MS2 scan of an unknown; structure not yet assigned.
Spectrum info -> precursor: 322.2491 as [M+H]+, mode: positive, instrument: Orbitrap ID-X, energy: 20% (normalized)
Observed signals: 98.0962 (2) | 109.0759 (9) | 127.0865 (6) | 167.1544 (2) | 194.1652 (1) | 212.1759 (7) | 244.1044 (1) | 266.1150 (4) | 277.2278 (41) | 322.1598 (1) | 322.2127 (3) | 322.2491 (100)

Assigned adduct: [M+H]+. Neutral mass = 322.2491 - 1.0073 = 321.2418 Da.
5 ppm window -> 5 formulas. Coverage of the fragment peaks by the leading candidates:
C18H31N3O2 +0.6 ppm, 93%
C11H31N9S -1.5 ppm, 5%
C15H32FN3O3 -2.9 ppm, 59%
C16H36NO3P -4.5 ppm, 69%
Note: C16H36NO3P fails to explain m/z 109.0759, but C18H31N3O2 accounts for it as C6H9N2+.
Of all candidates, C18H31N3O2 explains the product ions best (+0.6 ppm, RDBE 5).
Explained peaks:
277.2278 C17H29N2O+, loss of formamide (or NH3 + CO) (CH3NO)
212.1759 C11H22N3O+, loss of C7H10O
127.0865 C6H11N2O+, loss of C12H21NO
109.0759 C6H9N2+, loss of C12H23NO2
Give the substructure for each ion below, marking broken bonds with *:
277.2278 *C1(N2CCCCC2)CCN(C(=O)C2CCCCC2)CC1
212.1759 *N1CCC(C(N)=O)(N2CCCCC2)CC1
127.0865 *N1CCC(*)(C(N)=O)CC1
Compound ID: 1'-(cyclohexylcarbonyl)-1,4'-bipiperidine-4'-carboxamide; molecular formula C18H31N3O2; SMILES NC(=O)C1(N2CCCCC2)CCN(C(=O)C2CCCCC2)CC1
